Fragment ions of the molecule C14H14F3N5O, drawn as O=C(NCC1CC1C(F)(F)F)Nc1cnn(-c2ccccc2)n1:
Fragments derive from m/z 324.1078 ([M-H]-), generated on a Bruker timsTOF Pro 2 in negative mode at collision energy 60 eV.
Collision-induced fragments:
197.027 = 4; 191.062 = 4; 158.038 = 6; 132.057 = 100; 132.025 = 2; 131.050 = 51; 119.051 = 3; 117.046 = 22; 104.051 = 10; 102.035 = 10; 91.042 = 6; 77.039 = 48 "C6H5-"
CCS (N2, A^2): 176.7
